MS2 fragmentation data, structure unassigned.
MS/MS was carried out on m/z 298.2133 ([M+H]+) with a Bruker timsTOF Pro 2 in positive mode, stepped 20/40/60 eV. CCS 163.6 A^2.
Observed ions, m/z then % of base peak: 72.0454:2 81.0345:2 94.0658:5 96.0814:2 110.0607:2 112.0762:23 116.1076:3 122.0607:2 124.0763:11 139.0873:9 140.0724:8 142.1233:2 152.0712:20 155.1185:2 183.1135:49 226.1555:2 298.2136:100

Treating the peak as [M+H]+ leaves a neutral of 298.2133 - 1.0073 = 297.2060 Da.
11 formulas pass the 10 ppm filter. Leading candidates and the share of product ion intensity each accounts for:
C8H27N9OS +0.3 ppm, 9%
C15H27N3O3 +2.6 ppm, 90%
C8H24FN9O2 +7.8 ppm, 39%
Formula C15H27N3O3 matches the most product ion signal (+2.6 ppm, 4 rings plus double bonds).
Top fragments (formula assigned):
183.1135 C9H15N2O2+, loss of C6H13NO
152.0712 C8H10NO2+, loss of C7H18N2O
139.0873 C7H11N2O+, loss of C8H17NO2
124.0763 C7H10NO+, loss of C8H18N2O2
112.0762 C6H10NO+, loss of C9H18N2O2
Observed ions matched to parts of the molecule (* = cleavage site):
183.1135 *CCNC(=O)C1CCN(C)C(=O)C1
112.0762 *C1CCN(C)C(=O)C1
What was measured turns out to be CN1CCC(C(=O)NCCN2CCOCC2(C)C)CC1=O, i.e. C15H27N3O3.
